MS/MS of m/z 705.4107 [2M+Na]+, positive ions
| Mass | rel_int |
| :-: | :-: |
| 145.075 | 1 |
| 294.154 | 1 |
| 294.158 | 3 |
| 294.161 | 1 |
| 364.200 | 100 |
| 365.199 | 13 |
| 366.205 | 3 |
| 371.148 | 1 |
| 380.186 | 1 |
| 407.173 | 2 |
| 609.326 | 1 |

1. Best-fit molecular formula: C20H27N3O2
2. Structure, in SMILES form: N1CCCN(C2CCN(Cc3cc4cc(C)c(C)cc4o3)CC2)C1=O
3. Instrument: Bruker timsTOF Pro 2
4. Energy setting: stepped 20/40/60 eV
5. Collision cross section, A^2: 257.5
